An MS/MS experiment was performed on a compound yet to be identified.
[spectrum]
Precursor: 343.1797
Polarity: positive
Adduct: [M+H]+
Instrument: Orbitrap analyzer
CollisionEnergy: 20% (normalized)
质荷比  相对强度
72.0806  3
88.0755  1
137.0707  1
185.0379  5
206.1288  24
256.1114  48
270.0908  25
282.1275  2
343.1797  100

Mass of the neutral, [M+H]+ basis: 343.1797 - 1.0073 = 342.1724 Da
formula_candidates=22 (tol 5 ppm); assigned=C15H26N4O3S; error=-0.4 ppm; rdbe=5
Going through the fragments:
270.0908 C11H16N3O3S+, loss of diethylamine (C4H11N)
256.1114 C11H18N3O2S+, loss of C4H9NO
206.1288 C11H16N3O+, loss of C4H11NO2S
185.0379 C7H9N2O2S+, loss of C8H18N2O
72.0806 C4H10N+, loss of C11H17N3O3S
Fragment-to-structure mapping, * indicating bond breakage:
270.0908 *S(=O)(=O)c1ccc(N2CCN(CCO)CC2)nc1
206.1288 *c1ccc(N2CCN(CCO)CC2)nc1
72.0806 *N(CC)CC
These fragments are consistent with N,N-diethyl-6-[4-(2-hydroxyethyl)-1-piperazinyl]-3-pyridinesulfonamide, C15H26N4O3S (CCN(CC)S(=O)(=O)c1ccc(N2CCN(CCO)CC2)nc1).
